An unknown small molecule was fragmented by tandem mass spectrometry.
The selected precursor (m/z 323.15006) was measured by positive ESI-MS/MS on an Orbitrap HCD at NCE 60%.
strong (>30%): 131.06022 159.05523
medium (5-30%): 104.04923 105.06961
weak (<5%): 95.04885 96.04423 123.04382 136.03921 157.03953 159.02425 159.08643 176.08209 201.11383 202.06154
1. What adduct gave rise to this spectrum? [M+H]+
2. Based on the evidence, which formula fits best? C18H18N4O2
3. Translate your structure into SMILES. O=C(NCCc1ccccc1)NCc1nccnc1-c1ccoc1
4. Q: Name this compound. 3-{[3-(furan-3-yl)pyrazin-2-yl]methyl}-1-(2-phenylethyl)urea
